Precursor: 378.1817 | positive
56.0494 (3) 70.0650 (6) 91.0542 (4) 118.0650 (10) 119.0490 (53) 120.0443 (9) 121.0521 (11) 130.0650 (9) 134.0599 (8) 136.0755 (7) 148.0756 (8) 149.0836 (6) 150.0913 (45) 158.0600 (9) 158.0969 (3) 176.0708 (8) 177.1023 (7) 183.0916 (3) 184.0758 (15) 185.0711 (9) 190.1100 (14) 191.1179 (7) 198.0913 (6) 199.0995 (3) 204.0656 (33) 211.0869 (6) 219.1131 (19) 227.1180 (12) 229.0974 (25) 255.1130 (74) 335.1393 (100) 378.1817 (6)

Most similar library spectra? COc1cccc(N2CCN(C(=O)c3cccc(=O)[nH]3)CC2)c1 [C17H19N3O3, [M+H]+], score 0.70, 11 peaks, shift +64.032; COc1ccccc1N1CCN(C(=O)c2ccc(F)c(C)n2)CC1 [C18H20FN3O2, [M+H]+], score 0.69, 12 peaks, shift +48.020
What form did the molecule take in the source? [M+H]+
Anyone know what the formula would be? C22H23N3O3
Product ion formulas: 335.1393 C20H19N2O3+, 255.1130 C15H15N2O2+, 229.0974 C13H13N2O2+, 150.0913 C9H12NO+, 119.0490 C8H7O+
How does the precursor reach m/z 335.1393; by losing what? C2H5N
Ring/double-bond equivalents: 13
SMILES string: c1(OC)ccccc1N1CCN(C(=O)c2cc(-c3ccc(C)cc3)on2)CC1
Instrument: Orbitrap ID-X
Which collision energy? 45% (normalized)
